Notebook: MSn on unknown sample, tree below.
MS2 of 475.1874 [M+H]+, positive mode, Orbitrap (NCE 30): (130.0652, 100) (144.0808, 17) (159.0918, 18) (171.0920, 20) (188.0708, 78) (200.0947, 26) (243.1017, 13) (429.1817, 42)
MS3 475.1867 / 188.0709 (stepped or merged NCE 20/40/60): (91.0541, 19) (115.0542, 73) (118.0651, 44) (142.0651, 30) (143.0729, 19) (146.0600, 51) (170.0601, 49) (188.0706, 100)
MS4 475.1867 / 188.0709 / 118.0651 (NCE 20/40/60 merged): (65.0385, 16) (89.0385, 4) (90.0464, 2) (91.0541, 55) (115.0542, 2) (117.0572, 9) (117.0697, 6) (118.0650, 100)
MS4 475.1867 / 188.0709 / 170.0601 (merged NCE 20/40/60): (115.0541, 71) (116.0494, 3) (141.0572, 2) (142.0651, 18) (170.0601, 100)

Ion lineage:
C27H27N2O6+, minus C16H17NO4 gives C11H10NO2+, minus C3H2O2 gives C8H8N+
C27H27N2O6+, minus C16H17NO4 gives C11H10NO2+, minus H2O gives C11H8NO+
1. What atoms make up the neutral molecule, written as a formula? C27H26N2O6
2. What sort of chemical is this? Organic acids and derivatives / Carboxylic acids and derivatives
3. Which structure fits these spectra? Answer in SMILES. Cc1c(OCC(=O)NC(Cc2c[nH]c3ccccc23)C(=O)O)ccc2c3c(c(=O)oc12)CCCC3
4. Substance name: EiM07-17243
